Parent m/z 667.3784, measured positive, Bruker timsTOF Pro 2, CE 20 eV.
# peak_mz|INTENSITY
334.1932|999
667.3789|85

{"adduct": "[2M+H]+", "formula": "C18H24FN3O2"}
